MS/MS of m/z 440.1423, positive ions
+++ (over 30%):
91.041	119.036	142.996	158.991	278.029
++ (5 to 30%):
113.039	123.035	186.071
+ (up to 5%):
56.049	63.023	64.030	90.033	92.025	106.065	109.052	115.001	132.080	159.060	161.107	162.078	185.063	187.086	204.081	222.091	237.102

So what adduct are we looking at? [M+H]+. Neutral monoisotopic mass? 439.1366. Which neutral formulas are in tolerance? C14H30FNO9S2 (+1.0 ppm), C14H28ClF2N3O6S (-1.2 ppm), C23H22FN3O3S (-3.6 ppm), C19H26N3O5PS (+4.4 ppm), C18H28ClF2N3OS2 (+4.5 ppm); 120 CHNOPSFCl formulas within 5 ppm. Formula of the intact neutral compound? C23H22FN3O3S. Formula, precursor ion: C23H23FN3O3S+. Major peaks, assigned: 278.029 C13H9FNO3S+, 158.991 C6H4FO2S+, 142.996 C6H4FOS+, 119.036 C7H5NO+, 91.041 C6H5N+. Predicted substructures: amide; aniline nitrogen; sulfonamide; benzene ring; piperazine; aryl fluoride. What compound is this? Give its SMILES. O=C(c1cccc(NS(=O)(=O)c2cccc(F)c2)c1)N1CCN(c2ccccc2)CC1. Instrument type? Orbitrap ID-X. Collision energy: 60% (normalized).
